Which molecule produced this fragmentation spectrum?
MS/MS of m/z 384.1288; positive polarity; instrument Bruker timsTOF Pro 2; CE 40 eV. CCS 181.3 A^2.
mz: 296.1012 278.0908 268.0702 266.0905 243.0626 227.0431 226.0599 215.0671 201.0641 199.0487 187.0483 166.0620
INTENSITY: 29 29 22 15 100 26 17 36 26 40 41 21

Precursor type [M+H]+; M(neutral) = 384.1288 - 1.0073 = 383.1215 Da.
Of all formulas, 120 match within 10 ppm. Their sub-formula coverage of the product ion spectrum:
C12H26N5O3PS2 +0.1 ppm, 100%
C17H20F2N3O3P +1.3 ppm, 100%
C11H22N5O8P +2.4 ppm, 100%
C16H16F3N5O3 +2.6 ppm, 100%
Coverage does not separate C16H16F3N5O3 from C11H22N5O8P; the formula is C16H16F3N5O3 (+2.6 ppm, RDBE 10).
Fragment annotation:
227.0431 C10H6F3N2O+, loss of C6H11N3O2
201.0641 C9H8F3N2+, loss of C7H9N3O3
199.0487 C9H6F3N2+, loss of C7H11N3O3
187.0483 C8H6F3N2+, loss of C8H11N3O3
The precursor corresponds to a C16H16F3N5O3 species with structure CC(=O)Nc1ccc(C(F)(F)F)cc1NC(=O)c1cn(C2CCOC2)nn1.
